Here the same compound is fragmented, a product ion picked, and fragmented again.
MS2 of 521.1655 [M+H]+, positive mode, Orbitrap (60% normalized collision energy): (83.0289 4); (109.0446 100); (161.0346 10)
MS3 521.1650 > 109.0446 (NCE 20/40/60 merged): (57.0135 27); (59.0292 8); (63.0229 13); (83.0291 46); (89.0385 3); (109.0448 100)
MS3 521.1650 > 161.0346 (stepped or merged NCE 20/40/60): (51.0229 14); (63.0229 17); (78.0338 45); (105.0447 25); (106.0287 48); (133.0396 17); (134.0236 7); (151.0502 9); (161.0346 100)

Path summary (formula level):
C27H26FN4O4S+ -(C20H20N4O4S)-> C7H6F+
formula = C27H25FN4O4S
smiles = CCOC(=O)c1ccc(-n2cc(Cc3cnc(OCC)nc3)c(=O)nc2SCc2ccc(F)cc2)cc1
